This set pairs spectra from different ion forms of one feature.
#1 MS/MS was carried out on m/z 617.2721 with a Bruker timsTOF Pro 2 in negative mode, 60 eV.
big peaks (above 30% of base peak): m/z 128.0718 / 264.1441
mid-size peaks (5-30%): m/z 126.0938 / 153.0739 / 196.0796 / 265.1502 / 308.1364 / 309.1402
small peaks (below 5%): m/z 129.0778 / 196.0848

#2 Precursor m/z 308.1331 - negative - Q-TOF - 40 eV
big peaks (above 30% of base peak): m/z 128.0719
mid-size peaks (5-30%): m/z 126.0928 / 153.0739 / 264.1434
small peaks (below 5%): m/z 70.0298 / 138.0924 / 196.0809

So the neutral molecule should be 309.1397 from 617.2721 as [2M-H]-, 309.1404 from 308.1331 as [M-H]-.
- Write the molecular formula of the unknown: C16H23NO3S
- MS2 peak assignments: from the [2M-H]- precursor, 196.0796 C10H14NOS-; 153.0739 C9H13S-; 128.0718 C6H10NO2-; 126.0938 C7H12NO-
- Candidate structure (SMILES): Cc1cc(CCCC(=O)N2CCCC(C(=O)O)C2)c(C)s1
